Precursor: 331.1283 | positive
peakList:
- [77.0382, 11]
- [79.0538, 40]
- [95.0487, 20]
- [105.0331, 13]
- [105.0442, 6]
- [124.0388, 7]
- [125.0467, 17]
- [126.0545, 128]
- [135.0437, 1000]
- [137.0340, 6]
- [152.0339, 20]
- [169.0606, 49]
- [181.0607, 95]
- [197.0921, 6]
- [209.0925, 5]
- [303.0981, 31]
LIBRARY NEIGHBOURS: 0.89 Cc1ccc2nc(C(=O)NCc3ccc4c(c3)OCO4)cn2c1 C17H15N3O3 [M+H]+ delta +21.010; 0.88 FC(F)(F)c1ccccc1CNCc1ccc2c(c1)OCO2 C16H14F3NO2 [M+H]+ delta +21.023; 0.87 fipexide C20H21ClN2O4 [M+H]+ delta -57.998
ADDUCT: [M+H]+
NEUTRAL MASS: 330.1216
FORMULA: C17H18N2O5
DIAGNOSTIC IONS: 135.0437 = methylenedioxybenzyl or methoxybenzoyl
SMILES: CCOc1cn(C)c(C(=O)NCc2ccc3c(c2)OCO3)cc1=O
INSTRUMENT: Orbitrap ID-X
COLLISION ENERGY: NCE 60
